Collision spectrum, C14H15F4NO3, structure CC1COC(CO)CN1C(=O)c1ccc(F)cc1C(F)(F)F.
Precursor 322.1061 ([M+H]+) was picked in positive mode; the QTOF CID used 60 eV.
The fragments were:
> 30 %: [163.0171]
5–30 %: [191.0117, 148.0197, 143.0109]
≤ 5 %: [113.0202]
Collision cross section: 159.9
